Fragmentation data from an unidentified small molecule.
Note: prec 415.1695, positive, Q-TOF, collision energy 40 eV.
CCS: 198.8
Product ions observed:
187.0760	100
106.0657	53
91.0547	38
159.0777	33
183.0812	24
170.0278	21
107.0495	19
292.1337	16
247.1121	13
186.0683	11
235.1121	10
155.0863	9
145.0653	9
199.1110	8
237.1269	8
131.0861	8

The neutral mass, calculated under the [M+H]+ assumption, is 415.1695 - 1.0073 = 414.1622 Da.
Entry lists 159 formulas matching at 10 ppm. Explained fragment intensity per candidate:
C22H24ClFN4O -0.1 ppm, 100%
C20H20F2N6O2 +1.6 ppm, 100%
C22H26N2O4S +2.2 ppm, 100%
Spectrum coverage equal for C22H26N2O4S and C20H20F2N6O2. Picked C22H26N2O4S, +2.2 ppm, RDBE 11.
Going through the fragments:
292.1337 C19H18NO2+, loss of C3H9NO2S
187.0760 C12H11O2+, loss of C10H16N2O2S
183.0812 C13H11O+, loss of C9H16N2O3S
170.0278 C7H8NO2S+, loss of C15H19NO2
107.0495 C7H7O+, loss of C15H20N2O3S
106.0657 C7H8N+, loss of C15H19NO4S
91.0547 C7H7+, loss of C15H20N2O4S; benzyl/tropylium
For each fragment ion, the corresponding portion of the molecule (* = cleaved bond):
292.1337 *c1ccc(CNC(=O)C2CC23CCOc2ccc(*)cc23)cc1
187.0760 *C(=O)C1CC12CCOc1ccc(*)cc12
170.0278 *Cc1ccc(S(N)(=O)=O)cc1
106.0657 *NCc1ccc(*)cc1
The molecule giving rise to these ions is O1CCC2(CC2C(=O)NCc2ccc(S(N)(=O)=O)cc2)c2cc(C(C)C)ccc21 (C22H26N2O4S).
The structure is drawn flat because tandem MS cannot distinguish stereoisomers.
